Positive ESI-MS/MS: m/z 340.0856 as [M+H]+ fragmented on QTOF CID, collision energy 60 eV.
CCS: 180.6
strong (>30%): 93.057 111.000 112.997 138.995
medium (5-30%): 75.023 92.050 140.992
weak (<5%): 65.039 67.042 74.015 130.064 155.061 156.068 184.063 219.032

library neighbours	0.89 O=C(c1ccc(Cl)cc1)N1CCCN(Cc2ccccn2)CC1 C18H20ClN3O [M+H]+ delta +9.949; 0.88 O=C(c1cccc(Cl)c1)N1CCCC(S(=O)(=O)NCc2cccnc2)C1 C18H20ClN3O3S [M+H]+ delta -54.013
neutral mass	339.0775
formula	C18H14ClN3O2
smiles	O=C(Nc1ncccc1OCc1ccncc1)c1ccc(Cl)cc1
